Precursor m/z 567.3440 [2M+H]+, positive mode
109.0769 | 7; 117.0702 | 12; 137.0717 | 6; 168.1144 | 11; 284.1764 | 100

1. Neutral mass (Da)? 283.1685
2. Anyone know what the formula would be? C17H21N3O
3. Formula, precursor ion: C34H43N6O2+
4. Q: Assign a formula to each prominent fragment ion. 284.1764 C17H22N3O+, 168.1144 C8H14N3O+, 137.0717 C7H9N2O+, 117.0702 C9H9+, 109.0769 C6H9N2+
5. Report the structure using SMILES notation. Cc1[nH]nc(C)c1CC(=O)N(C)C1CCc2ccccc21
6. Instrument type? Bruker timsTOF Pro 2
7. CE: stepped 20/40/60 eV
8. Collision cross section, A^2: 253.3
